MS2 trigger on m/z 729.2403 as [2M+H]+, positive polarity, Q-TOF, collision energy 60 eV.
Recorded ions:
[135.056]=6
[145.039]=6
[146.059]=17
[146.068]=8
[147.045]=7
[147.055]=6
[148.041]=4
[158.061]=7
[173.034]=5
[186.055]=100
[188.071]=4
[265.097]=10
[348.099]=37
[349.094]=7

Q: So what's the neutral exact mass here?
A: 364.1172
Q: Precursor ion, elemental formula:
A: C38H33N8O8+
Q: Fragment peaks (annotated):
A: 265.097 C16H13N2O2+, 186.055 C11H8NO2+, 173.034 C9H5N2O2+, 158.061 C10H8NO+, 147.055 C8H7N2O+, 146.059 C9H8NO+, 145.039 C8H5N2O+, 135.056 C7H7N2O+
Q: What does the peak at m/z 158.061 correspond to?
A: C10H8NO+
Q: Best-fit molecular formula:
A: C19H16N4O4
Q: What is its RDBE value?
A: 14
Q: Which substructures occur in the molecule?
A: amide, urea, benzene ring
Q: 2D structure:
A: NC(=O)Nc1cccc(NC(=O)c2cc(-c3ccc4c(c3)CCO4)no2)c1
